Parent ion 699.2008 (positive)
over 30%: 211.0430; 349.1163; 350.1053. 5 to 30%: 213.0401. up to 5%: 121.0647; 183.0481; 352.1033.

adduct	[2M+H]+
formula	C15H18F3NO3S
smiles	Cc1cc(S(C)(=O)=O)cc(C(=O)N(CC(F)(F)F)C2CC2)c1C
instrument	Bruker timsTOF Pro 2
collision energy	20/40/60 eV combined
ccs	235.0
